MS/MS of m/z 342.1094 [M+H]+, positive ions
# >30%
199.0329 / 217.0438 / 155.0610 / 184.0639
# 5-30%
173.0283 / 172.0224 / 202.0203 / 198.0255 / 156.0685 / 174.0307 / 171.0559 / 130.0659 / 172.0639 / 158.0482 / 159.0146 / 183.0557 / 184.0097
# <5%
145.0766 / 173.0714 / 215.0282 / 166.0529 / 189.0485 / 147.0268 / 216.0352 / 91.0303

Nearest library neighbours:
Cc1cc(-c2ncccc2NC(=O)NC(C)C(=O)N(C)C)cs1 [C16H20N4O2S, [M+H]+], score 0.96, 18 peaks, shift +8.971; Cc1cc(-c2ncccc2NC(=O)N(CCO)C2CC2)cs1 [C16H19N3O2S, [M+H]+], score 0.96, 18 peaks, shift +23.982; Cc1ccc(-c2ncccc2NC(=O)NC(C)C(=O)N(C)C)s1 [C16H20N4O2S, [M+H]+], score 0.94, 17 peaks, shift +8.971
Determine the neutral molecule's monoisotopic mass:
341.1010
Which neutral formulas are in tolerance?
C15H17F2N3O2S (+3.4 ppm), C10H15F4N7S (-7.2 ppm), C16H18F2NO3P (+8.5 ppm), C10H20N3O8P (+9.7 ppm); 77 CHNOPSFCl formulas within 10 ppm
Suggest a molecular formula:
C15H17F2N3O2S
Fragment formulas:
199.0329 C11H7N2S+; 189.0485 C10H9N2S+
Give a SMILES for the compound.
Cc1ccc(-c2ncccc2NC(=O)N(CCO)CC(F)F)s1
Which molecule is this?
3-(2,2-difluoroethyl)-3-(2-hydroxyethyl)-1-[2-(5-methylthiophen-2-yl)pyridin-3-yl]urea
MS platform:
Bruker timsTOF Pro 2
Energy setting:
60 eV
